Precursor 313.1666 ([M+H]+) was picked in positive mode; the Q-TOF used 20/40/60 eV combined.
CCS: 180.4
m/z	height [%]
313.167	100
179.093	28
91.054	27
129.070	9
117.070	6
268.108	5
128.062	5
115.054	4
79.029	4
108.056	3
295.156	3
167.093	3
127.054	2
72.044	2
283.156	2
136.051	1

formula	C17H20N4O2
name	N-ethyl-6-[3-(hydroxymethyl)-3-phenylazetidin-1-yl]pyridazine-3-carboxamide
smiles	CCNC(=O)c1ccc(N2CC(CO)(c3ccccc3)C2)nn1
